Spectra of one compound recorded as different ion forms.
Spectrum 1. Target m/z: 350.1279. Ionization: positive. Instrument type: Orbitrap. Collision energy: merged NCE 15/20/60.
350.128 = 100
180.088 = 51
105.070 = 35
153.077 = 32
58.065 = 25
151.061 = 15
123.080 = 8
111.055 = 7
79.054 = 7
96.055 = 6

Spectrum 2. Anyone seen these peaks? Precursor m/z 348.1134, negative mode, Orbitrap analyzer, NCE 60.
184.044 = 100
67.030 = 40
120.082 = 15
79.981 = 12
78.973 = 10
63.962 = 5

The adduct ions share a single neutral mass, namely 349.1206 from 350.1279 as [M+H]+, 349.1207 from 348.1134 as [M-H]-.
What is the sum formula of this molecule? C15H19N5O3S
Annotated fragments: from the [M-H]- precursor, 184.044 C8H10NO2S-, 79.981 H2NO2S-, 78.973 HNO2S-, 63.962 O2S-
Translate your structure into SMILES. Cc1ccc(S(=O)(=O)NCc2nnc3n2CCN(C)C3=O)c(C)c1
